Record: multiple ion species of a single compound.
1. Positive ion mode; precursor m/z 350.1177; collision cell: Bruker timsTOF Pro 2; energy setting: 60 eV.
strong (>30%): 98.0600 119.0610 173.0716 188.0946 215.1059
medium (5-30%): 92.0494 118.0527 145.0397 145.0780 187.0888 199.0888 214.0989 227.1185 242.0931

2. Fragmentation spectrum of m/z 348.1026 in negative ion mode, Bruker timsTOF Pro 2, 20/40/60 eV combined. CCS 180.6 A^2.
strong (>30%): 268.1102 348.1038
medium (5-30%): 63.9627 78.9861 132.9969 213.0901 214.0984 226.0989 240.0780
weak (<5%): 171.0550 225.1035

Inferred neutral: 349.1104 from 350.1177 as [M+H]+, 349.1099 from 348.1026 as [M-H]-
FORMULA: C16H19N3O4S
FRAGMENTS: from the [M-H]- precursor, 268.1102 C15H14N3O2-, 240.0780 C13H10N3O2-, 214.0984 C12H12N3O-, 132.9969 C4H5O3S-, 78.9861 CH3O2S-
NAME: N-[3-(4-ethyl-6-oxo-1,6-dihydropyrimidin-2-yl)phenyl]-3-methanesulfonylpropanamide
SMILES: n1c(CC)cc(=O)[nH]c1-c1cccc(NC(=O)CCS(C)(=O)=O)c1
